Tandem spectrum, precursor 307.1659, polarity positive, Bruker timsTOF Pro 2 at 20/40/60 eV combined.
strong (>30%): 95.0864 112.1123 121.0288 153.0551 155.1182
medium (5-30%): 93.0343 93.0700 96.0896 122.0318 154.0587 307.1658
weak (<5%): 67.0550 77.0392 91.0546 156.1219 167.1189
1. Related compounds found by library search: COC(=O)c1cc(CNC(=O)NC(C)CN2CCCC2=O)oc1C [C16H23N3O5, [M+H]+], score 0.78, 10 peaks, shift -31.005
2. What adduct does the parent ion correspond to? [M+H]+
3. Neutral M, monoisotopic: 306.1580
4. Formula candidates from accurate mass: C16H22N2O4 (+2.2 ppm), C14H27FN2S2 (-4.4 ppm), C17H23FN2S (+6.6 ppm); 24 CHNOPSFCl formulas within 10 ppm
5. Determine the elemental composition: C16H22N2O4
6. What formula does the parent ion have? C16H23N2O4+
7. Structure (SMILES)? COC(=O)c1cc(CNC(=O)NC(C2CC2)C2CC2)oc1C
